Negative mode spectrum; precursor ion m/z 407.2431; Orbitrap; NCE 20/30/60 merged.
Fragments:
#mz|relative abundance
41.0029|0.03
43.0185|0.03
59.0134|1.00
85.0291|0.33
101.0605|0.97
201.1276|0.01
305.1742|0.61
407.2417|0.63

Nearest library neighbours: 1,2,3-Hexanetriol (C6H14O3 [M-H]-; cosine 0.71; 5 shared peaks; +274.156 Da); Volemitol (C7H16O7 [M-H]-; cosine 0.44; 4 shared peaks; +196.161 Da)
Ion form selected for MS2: [M-H]-
What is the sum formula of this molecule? C23H36O6
Is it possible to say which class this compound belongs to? Hydroxy acids and derivatives / Medium-chain hydroxy acids and derivatives
Which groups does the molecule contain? carboxylic acid; ester; alcohol
Identify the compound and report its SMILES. CCC(C)C(=O)OC1CCC=C2C=CC(C)C(CCC(O)CC(O)CC(=O)O)C21
Give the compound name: Mevinic acid
